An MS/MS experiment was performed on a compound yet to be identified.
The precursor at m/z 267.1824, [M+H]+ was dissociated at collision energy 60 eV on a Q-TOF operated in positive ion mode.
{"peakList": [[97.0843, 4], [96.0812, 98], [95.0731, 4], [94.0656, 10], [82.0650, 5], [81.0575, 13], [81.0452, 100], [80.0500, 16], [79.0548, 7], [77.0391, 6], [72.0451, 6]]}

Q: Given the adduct [M+H]+, what is the neutral mass? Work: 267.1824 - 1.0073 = 266.1751 Da.
7 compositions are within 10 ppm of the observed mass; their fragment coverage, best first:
C13H22N4O2 +3.2 ppm, 98%
C10H23FN4O3 -1.1 ppm, 11%
C11H27N2O3P -3.0 ppm, 9%
C10H26N4O2S -9.5 ppm, 2%
C12H26O6 +8.2 ppm, 0%
Record: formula C13H22N4O2; mass accuracy +3.2 ppm; RDBE 5; chosen by fragment support.
With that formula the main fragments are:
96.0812 C6H10N+, loss of C7H13N3O2
94.0656 C6H8N+, loss of C7H15N3O2
81.0575 C5H7N+, loss of C8H16N3O2
81.0452 C4H5N2+, loss of C9H18N2O2
80.0500 C5H6N+, loss of C8H17N3O2
Each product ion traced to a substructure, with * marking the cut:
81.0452 *Cc1cc[nH]n1
Identified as 2-{3-hydroxy-1-[(1H-pyrazol-3-yl)methyl]piperidin-3-yl}-N,N-dimethylacetamide (C13H22N4O2); SMILES: CN(C)C(=O)CC1(O)CCCN(Cc2cc[nH]n2)C1
